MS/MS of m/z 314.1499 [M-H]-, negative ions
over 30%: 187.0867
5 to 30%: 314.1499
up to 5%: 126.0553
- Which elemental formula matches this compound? C17H21N3O3
- Assign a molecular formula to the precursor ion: C17H20N3O3-
- What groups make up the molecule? lactam, urea, benzene ring
- Report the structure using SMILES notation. O=C(NCC1CCCO1)Nc1cc2c3c(c1)CCN3C(=O)CC2
- Which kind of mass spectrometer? Orbitrap ID-X
- Which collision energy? NCE 20%
